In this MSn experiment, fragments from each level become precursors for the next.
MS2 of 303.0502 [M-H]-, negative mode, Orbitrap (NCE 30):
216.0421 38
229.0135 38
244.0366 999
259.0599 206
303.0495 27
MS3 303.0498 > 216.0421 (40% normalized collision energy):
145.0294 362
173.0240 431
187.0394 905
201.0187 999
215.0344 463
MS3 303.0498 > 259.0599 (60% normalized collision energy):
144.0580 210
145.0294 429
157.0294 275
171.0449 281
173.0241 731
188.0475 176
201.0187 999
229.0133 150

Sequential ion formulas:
C15H11O7- -(C3H3O3)-> C12H8O4-
C15H11O7- -(CO2)-> C14H11O5-
Molecular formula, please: C15H12O7
Putative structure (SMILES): COc1cc2oc3c(c(=O)c2c(C(=O)O)c1O)COC(C)=C3
What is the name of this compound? 8-hydroxy-7-methoxy-3-methyl-10-oxo-1H-pyrano[4,3-b]chromene-9-carboxylic acid
